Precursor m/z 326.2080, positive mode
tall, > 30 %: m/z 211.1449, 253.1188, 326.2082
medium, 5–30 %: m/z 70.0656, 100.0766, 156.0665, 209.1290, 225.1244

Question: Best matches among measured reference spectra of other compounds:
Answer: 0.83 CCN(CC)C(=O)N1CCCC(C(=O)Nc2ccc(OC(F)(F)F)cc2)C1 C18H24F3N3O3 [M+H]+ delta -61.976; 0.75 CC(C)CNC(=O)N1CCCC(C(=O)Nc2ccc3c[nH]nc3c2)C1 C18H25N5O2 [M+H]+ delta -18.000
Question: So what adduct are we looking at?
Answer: [M+H]+
Question: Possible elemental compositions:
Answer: C9H27N9O2S (-0.4 ppm), C16H27N3O4 (+1.7 ppm), C15H30F2NO2P (+7.7 ppm), C14H26F3N3O2 (+9.3 ppm); 22 CHNOPSFCl formulas within 10 ppm
Question: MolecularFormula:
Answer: C16H27N3O4
Question: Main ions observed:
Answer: 253.1188 C12H17N2O4+, 225.1244 C11H17N2O3+, 211.1449 C11H19N2O2+, 100.0766 C5H10NO+, 70.0656 C4H8N+
Question: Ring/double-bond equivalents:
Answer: 5
Question: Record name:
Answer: 2-{N-cyclopropyl-1-[1-(diethylcarbamoyl)piperidin-3-yl]formamido}acetic acid
Question: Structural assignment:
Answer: CCN(CC)C(=O)N1CCCC(C(=O)N(CC(=O)O)C2CC2)C1
Question: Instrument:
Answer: Bruker timsTOF Pro 2
Question: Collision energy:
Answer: 20 eV
Question: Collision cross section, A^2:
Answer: 175.2
